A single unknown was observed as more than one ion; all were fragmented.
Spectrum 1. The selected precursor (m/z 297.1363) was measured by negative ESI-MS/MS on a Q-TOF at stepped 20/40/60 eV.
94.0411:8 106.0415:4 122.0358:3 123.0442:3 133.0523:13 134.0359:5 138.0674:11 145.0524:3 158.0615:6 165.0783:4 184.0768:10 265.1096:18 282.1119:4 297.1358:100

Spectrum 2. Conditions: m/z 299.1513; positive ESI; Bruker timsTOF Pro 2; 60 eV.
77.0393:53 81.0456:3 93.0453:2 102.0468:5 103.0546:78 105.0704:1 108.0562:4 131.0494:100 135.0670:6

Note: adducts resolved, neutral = 298.1436 from 297.1363 as [M-H]-; 298.1440 from 299.1513 as [M+H]+.
formula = C16H18N4O2
fragments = from the [M+H]+ precursor, 135.0670 C6H7N4+, 131.0494 C9H7O+, 103.0546 C8H7+, 102.0468 C8H6+, 77.0393 C6H5+
smiles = COC1CC(c2ncn[nH]2)N(Cc2coc3ccccc23)C1
